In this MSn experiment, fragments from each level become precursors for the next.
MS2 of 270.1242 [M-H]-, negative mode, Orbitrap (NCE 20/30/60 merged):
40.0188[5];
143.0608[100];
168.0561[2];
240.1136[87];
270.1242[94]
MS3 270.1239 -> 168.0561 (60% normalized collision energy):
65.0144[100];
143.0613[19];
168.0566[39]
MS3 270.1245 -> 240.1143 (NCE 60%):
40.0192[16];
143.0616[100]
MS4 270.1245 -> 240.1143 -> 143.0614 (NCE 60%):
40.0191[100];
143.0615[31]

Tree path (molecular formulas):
C15H16N3O2- -(C5H10O2)-> C10H6N3-
C15H16N3O2- -(CH2O)-> C14H14N3O- -(C5H7NO)-> C9H7N2-
What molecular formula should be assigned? C15H17N3O2. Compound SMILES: O1CC(C)(CNC(=O)c2cnc(-c3ccccc3)[nH]2)C1.
